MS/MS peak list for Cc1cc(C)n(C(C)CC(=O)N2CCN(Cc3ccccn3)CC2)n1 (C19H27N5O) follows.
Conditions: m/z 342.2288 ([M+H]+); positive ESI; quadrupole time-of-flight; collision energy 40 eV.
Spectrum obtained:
short (≤ 5 %)	118.066	228.150
medium (5–30 %)	69.035	92.050	99.092	112.076	123.092	135.092	138.092	176.120	203.119	204.115	246.161
tall (> 30 %)	97.077	165.103	178.135
